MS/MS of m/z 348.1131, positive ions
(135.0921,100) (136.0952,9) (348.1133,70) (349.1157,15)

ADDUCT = [M+H]+
CANDIDATE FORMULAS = C15H14F5N3O (+0.3 ppm), C15H17N5O3S (+1.8 ppm), C9H19F2N5O5S (-4.8 ppm); 83 CHNOPSFCl formulas within 10 ppm
FORMULA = C15H17N5O3S
GROUPS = sulfonamide; benzene ring; imidazole
SMILES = O=c1[nH]c2ccc(S(=O)(=O)NCc3cn4c(n3)CCCC4)cc2[nH]1
NAME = N-({5H,6H,7H,8H-imidazo[1,2-a]pyridin-2-yl}methyl)-2-oxo-2,3-dihydro-1H-1,3-benzodiazole-5-sulfonamide
INSTRUMENT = Bruker timsTOF Pro 2
COLLISION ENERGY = 20 eV
CCS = 187.1
